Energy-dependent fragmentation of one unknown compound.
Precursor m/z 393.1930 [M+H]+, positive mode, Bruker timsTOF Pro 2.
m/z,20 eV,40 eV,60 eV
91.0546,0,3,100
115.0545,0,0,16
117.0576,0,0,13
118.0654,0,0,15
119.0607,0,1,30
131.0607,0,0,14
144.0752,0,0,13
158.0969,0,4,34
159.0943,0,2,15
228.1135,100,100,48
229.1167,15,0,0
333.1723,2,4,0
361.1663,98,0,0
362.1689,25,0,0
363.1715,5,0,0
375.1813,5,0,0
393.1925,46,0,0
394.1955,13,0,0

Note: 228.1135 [C13H14N3O+] is the top peak at low CE, replaced by 91.0546 [C7H7+] once the energy is high.
Fragments: 361.1663 C21H21N4O2+; 228.1135 C13H14N3O+; 118.0654 C8H8N+; 117.0576 C8H7N+; 115.0545 C9H7+; 91.0546 C7H7+
Formula: C22H24N4O3
Smiles: COC(=O)Cc1ccccc1NC(=O)c1nc(C)n(-c2ccccc2C(C)C)n1
